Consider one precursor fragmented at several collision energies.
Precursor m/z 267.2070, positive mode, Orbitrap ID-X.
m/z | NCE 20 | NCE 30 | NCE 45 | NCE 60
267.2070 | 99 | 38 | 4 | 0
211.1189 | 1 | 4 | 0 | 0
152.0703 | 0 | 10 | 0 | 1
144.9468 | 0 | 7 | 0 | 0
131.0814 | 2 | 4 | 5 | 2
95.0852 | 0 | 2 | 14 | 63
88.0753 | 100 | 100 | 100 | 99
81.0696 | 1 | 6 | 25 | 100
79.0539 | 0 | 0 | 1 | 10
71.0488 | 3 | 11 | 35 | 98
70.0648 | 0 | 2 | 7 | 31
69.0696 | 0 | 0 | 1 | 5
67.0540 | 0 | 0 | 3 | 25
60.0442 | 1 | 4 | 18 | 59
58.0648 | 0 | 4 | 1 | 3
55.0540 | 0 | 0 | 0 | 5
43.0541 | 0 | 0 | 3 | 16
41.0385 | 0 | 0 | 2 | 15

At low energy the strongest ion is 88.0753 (C4H10NO+), but at high energy 81.0696 (C6H9+) outgrows it.
Question: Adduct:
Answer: [M+H]+
Question: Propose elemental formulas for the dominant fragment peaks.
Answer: 95.0852 C7H11+; 88.0753 C4H10NO+; 81.0696 C6H9+; 71.0488 C4H7O+; 70.0648 C4H8N+; 67.0540 C5H7+; 60.0442 C2H6NO+; 43.0541 C3H7+
Question: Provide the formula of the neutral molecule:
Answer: C15H26N2O2
Question: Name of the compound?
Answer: 1-(decahydronaphthalen-2-yl)-3-(oxolan-3-yl)urea
Question: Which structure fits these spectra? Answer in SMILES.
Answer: O=C(NC1CCOC1)NC1CCC2CCCCC2C1
